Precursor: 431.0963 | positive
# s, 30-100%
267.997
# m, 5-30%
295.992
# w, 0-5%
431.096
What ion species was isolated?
[M+H]+
Formula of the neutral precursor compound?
C21H23BrN2O3
Precursor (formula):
C21H24BrN2O3+
Major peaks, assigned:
295.992 C12H11BrNO3+, 267.997 C11H11BrNO2+
Structural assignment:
COC(=O)N1CCc2ccc(Br)cc2C1C(=O)Nc1c(C)cc(C)cc1C
Instrument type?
Orbitrap ID-X
CE:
15% (normalized)
